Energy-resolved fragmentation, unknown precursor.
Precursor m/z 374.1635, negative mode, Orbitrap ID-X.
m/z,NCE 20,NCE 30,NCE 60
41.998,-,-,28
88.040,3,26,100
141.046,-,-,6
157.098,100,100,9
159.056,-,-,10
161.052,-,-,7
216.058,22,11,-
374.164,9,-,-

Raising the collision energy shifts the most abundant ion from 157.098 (C7H13N2O2-) to 88.040 (C3H6NO2-).
Adduct	[M-H]-
Fragments	216.058 C11H7FN3O-; 159.056 C9H7N2O-; 157.098 C7H13N2O2-; 88.040 C3H6NO2-; 41.998 CNO-
Formula	C18H22FN5O3
Smiles	COCC(=O)N1CCN(C(=O)NCc2ccc(-n3ccnc3)c(F)c2)CC1
Name	N-{[3-fluoro-4-(1H-imidazol-1-yl)phenyl]methyl}-4-(2-methoxyacetyl)piperazine-1-carboxamide
